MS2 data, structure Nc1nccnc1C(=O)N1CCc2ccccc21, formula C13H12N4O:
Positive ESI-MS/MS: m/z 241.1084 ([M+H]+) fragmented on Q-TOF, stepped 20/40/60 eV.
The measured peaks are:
ABUNDANT (> 30 %): 94.0405 [C4H4N3+] 241.1090 [C13H13N4O+] 122.0353 [C5H4N3O+] 96.0561 [C4H6N3+] | LESS ABUNDANT (5–30 %): 118.0657 [C8H8N+] 120.0813 [C8H10N+] 124.0510 [C5H6N3O+] | LOW ABUNDANCE (≤ 5 %): 67.0297 91.0549 [C7H7+] 112.0508
